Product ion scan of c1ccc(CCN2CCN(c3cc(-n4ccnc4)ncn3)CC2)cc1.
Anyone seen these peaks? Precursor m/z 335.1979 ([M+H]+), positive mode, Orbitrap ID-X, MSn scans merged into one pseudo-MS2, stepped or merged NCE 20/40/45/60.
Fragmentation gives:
188.093/100.0 (C9H10N5+),335.198/42.3 (C19H23N6+),105.070/28.5 (C8H9+)
214.109/21.9 (C11H12N5+),161.082/19.6 (C8H9N4+),118.040/16.3 (C6H4N3+)
176.106/8.8 (C9H12N4+),44.050/8.6 (C2H6N+),95.049/8.4
51.023/7.1 (C4H3+),93.045/5.5,79.054/5.5 (C6H7+)
